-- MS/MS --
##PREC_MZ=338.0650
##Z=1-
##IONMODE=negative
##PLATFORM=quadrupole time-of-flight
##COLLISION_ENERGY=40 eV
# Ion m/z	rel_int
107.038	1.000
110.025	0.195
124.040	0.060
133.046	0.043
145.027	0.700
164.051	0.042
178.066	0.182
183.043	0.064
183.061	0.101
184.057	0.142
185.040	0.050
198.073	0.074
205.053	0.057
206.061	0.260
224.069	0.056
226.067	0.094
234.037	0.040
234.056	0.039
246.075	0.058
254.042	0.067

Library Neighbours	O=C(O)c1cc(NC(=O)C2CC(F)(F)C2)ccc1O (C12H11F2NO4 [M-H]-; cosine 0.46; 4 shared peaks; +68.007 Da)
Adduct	[M-H]-
Candidate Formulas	C16H12F3NO4 (+1.3 ppm), C22H13NOS (+1.4 ppm), C14H12ClF2N5O (+7.2 ppm), C8H13F4N3O7 (+9.8 ppm); 92 CHNOPSFCl formulas within 10 ppm
Formula	C16H12F3NO4
Smiles	c1(C(=O)NC2CC2c2ccccc2C(F)(F)F)cc(C(=O)O)co1
